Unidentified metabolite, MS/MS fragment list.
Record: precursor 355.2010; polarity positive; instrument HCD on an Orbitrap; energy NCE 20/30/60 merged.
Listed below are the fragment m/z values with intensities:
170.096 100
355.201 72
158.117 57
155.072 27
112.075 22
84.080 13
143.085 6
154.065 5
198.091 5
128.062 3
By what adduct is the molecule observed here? [M+H]+
exact_mass_neutral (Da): 354.1943
Which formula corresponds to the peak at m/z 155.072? C11H9N+
Interpret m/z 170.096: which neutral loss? C9H15NO3
Anything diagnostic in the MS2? 84.080 = tetrahydropyridinium (piperidine type)
Empirical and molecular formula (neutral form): C21H26N2O3
double_bond_equivalents: 10
Groups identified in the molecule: ester, amide, benzene ring, piperidine
Translate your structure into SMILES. CCOC(=O)C1CCN(C(=O)Cc2cccn2-c2ccc(C)cc2)CC1
Name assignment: ETHYL 1-{2-[1-(4-METHYLPHENYL)-1H-PYRROL-2-YL]ACETYL}PIPERIDINE-4-CARBOXYLATE
